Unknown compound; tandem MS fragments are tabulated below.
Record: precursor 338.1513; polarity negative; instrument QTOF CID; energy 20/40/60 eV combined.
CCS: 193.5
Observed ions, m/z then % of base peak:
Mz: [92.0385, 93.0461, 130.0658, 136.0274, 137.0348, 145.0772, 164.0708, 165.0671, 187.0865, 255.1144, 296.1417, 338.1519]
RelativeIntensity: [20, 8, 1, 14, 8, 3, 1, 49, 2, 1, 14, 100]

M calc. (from [M-H]-): 338.1513 + 1.0073 = 339.1586 Da
Within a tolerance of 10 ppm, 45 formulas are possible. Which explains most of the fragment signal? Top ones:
C19H21N3O3 +0.8 ppm, 100%
C12H21N9OS -1.2 ppm, 100%
C14H22ClN7O +3.4 ppm, 100%
C13H22N7O2P +3.9 ppm, 100%
C15H17N9O +8.8 ppm, 100%
Fragment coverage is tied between C19H21N3O3 and C15H17N9O; the assignment is C19H21N3O3 (+0.8 ppm, RDBE 11).
The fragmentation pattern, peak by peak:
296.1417 C17H18N3O2-, loss of ketene (C2H2O)
165.0671 C8H9N2O2-, loss of C11H11NO
137.0348 C6H5N2O2-, loss of C13H15NO
136.0274 C6H4N2O2-, loss of C13H16NO
93.0461 C5H5N2-, loss of C14H15NO3
92.0385 C5H4N2-, loss of C14H16NO3
Structural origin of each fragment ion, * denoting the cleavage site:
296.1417 *Nc1cccc2c1CCN(c1ccc(C(=O)OCC)cn1)C2
165.0671 *N(*)c1ccc(C(=O)OCC)cn1
Identification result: ethyl 6-(5-acetamido-1,2,3,4-tetrahydroisoquinolin-2-yl)pyridine-3-carboxylate (C19H21N3O3) with SMILES CCOC(=O)c1ccc(N2CCc3c(cccc3NC(C)=O)C2)nc1.
